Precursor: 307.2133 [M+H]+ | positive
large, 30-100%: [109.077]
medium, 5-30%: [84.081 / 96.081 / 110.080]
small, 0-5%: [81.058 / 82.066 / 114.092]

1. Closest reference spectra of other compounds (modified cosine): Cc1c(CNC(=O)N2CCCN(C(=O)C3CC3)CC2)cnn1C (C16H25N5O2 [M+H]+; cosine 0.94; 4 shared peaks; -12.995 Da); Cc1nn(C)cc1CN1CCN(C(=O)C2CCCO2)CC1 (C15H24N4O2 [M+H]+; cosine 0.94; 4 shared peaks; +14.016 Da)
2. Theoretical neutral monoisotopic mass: 306.2056
3. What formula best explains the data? C16H26N4O2
4. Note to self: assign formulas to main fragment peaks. 109.077 C6H9N2+; 96.081 C6H10N+; 84.081 C5H10N+
5. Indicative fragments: 84.081 = tetrahydropyridinium (piperidine type)
6. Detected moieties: amide, tertiary amine, piperidine, morpholine, pyrazole
7. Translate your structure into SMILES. Cc1c(CCC(=O)N2CCOC3CCN(C)CC32)cnn1C
8. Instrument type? Bruker timsTOF Pro 2
9. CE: 60 eV
10. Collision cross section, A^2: 168.7
